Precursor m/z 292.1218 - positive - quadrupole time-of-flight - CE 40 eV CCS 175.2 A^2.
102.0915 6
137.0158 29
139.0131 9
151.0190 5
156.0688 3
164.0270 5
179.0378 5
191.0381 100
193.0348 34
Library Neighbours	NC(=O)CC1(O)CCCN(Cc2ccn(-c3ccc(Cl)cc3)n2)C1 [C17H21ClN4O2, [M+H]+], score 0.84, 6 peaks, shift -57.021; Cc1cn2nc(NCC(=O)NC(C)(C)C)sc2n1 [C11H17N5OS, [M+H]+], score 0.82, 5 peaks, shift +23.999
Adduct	[M+H]+
Neutral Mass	291.1138
Formula	C15H18ClN3O
Fragments	191.0381 C10H8ClN2+; 179.0378 C9H8ClN2+; 102.0915 C5H12NO+
Smiles	CC(C)(C)C(=O)NCc1nc(-c2ccc(Cl)cc2)c[nH]1
